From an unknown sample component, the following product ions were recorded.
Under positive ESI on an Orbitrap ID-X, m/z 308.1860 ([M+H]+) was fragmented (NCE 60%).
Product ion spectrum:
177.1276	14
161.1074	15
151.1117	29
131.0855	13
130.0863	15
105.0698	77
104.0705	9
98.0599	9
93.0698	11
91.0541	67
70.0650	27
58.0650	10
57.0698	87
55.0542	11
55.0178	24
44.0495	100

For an [M+H]+ ion, the uncharged species has mass 308.1860 - 1.0073 = 307.1787 Da.
Accurate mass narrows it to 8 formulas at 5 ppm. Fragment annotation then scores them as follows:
C10H25N7O2S -1.0 ppm, 64%
C17H25NO4 +1.2 ppm, 97%
C18H21N5 -3.2 ppm, 81%
C11H26N5O3P +4.5 ppm, 67%
Flag: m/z 151.1117 has no C18H21N5-derived formula; C17H25NO4 gives C10H15O+.
C17H25NO4 is favoured by the fragmentation data (+1.2 ppm; RDBE 6).
Reading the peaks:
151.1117 C10H15O+, loss of C7H11NO3
105.0698 C8H9+, loss of C9H17NO4
91.0541 C7H7+, loss of C10H19NO4
70.0650 C4H8N+, loss of C13H18O4
57.0698 C4H9+, loss of C13H17NO4; butyl cation
55.0178 C3H3O+, loss of C14H23NO3
44.0495 C2H6N+, loss of C15H20O4
Annotated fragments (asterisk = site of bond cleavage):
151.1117 *Oc1cccc(C(C)(C)C)c1
57.0698 *C(C)(C)C
Answer: C17H25NO4, CC(Oc1cccc(C(C)(C)C)c1)C(=O)N(C)CCC(=O)O
